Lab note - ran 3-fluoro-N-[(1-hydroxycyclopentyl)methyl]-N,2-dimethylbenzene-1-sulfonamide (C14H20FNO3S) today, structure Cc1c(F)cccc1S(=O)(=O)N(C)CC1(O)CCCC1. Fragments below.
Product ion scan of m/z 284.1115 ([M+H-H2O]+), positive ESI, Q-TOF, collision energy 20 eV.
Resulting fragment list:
|ProductMz|Rel. Int. (%)|
|:-:|:-:|
|81.0706|3|
|109.0457|34|
|110.0970|8|
|111.1045|3|
|123.0611|3|
|137.0517|3|
|173.0073|56|
|204.0490|3|
|216.0495|100|
|284.1123|33|
CCS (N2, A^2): 157.0
